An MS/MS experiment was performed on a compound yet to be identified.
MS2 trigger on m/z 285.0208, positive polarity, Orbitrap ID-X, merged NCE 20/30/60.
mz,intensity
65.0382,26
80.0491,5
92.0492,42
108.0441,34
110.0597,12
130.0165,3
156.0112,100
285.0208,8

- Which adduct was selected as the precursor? [M+H]+
- What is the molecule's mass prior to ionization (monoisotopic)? 284.0135
- Write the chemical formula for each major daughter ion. 156.0112 C6H6NO2S+, 92.0492 C6H6N+
- Molecular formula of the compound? C10H9ClN4O2S
- Write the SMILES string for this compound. Nc1ccc(S(=O)(=O)Nc2ccc(Cl)nn2)cc1
- Known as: Sulfachloropyridazine
